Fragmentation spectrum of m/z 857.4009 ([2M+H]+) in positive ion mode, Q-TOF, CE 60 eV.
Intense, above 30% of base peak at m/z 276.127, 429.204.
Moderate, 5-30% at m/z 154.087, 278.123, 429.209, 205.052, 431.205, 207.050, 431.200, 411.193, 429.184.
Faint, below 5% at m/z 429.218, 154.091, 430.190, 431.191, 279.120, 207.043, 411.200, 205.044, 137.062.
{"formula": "C23H29ClN4O2", "fragments": "276.127 C15H19ClN3+; 205.052 C11H10ClN2+; 154.087 C8H12NO2+", "smiles": "CC1(C)Cc2c(cnn2-c2ccccc2Cl)CN(C(=O)CCC2(C)CCC(=O)N2)C1"}
